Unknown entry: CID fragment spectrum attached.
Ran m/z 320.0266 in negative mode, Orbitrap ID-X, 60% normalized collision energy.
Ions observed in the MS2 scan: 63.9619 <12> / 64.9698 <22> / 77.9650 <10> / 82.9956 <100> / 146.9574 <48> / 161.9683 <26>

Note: [M+HCOO]- assumed; M = 320.0266 - 44.9982 = 275.0284 Da.
Candidate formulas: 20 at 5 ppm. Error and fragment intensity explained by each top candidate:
C10H13NO4S2 -0.7 ppm, 100%
C8H7F2N5O2S -1.7 ppm, 100%
C8H13ClF2NO3P -2.1 ppm, 80%
C7H11F2NO6S +3.2 ppm, 100%
C7H14FNO5S2 -4.9 ppm, 88%
Fragment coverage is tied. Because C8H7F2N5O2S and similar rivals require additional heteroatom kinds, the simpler C10H13NO4S2 is chosen (-0.7 ppm; RDBE 5).
Formulas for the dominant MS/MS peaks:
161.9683 C4H4NO2S2-, loss of C7H10O4
146.9574 C4H3O2S2-, loss of C7H11NO4
82.9956 C4H3S-, loss of C7H11NO6S
77.9650 NO2S-, loss of C11H14O4S
64.9698 HO2S-, loss of C11H13NO4S
63.9619 O2S-, loss of C11H14NO4S
Formula C10H13NO4S2 - structure O=C(O)C1CCN(S(=O)(=O)c2cccs2)CC1.
